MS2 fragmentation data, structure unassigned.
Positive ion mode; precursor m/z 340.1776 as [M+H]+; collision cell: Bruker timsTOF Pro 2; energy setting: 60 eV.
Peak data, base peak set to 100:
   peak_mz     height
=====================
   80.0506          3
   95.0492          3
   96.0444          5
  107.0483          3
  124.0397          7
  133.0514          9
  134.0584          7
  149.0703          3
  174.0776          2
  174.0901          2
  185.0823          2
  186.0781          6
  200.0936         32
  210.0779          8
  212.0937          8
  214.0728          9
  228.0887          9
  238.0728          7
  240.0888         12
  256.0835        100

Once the [M+H]+ adduct is accounted for, M = 340.1776 - 1.0073 = 339.1703 Da.
33 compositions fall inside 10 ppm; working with C18H21N5O2 (+2.4 ppm; RDBE 11).
Annotated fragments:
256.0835 C12H10N5O2+, loss of C6H12
240.0888 C12H10N5O+, loss of C6H12O
228.0887 C11H10N5O+, loss of C7H12O
210.0779 C11H8N5+, loss of C7H14O2
133.0514 C6H5N4+, loss of C12H17NO2
Structure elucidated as COc1ccc(Nc2ncnc3c2ncn3C)cc1OC1CCCC1; its formula is C18H21N5O2.
